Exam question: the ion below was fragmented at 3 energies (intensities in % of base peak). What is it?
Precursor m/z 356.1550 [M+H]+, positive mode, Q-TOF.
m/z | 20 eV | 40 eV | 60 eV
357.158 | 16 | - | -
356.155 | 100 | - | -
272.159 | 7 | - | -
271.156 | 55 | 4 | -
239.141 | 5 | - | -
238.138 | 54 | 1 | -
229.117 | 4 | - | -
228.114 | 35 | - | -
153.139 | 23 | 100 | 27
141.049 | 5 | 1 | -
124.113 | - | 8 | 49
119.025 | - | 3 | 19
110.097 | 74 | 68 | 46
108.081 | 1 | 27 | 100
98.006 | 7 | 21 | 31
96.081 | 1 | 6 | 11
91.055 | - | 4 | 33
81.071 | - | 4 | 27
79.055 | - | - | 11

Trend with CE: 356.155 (C18H22N5OS+) dominant early, 108.081 (C7H10N+) dominant late.
Formula: C18H21N5OS
Smiles: CN(Cc1nccs1)C1CC12CCN(C(=O)c1cc(C#N)c[nH]1)CC2
Name: 5-(1-{methyl[(1,3-thiazol-2-yl)methyl]amino}-6-azaspiro[2.5]octane-6-carbonyl)-1H-pyrrole-3-carbonitrile
